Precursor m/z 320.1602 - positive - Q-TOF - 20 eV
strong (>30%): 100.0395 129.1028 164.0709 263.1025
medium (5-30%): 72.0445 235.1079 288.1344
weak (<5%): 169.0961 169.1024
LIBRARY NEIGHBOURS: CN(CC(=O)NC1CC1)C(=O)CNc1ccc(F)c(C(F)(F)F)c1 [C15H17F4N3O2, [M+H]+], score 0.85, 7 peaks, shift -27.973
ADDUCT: [M+H]+
CANDIDATE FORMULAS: C16H21N3O4 (-0.9 ppm), C11H21F4N3O3 (+3.2 ppm), C9H18FN9O3 (+3.9 ppm); 31 CHNOPSFCl formulas within 10 ppm
FORMULA: C16H21N3O4
PRECURSOR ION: C16H22N3O4+
FRAGMENTS: 164.0709 C9H10NO2+; 129.1028 C6H13N2O+; 100.0395 C4H6NO2+
SMILES: COC(=O)c1ccc(NCC(=O)N(C)CC(=O)NC2CC2)cc1
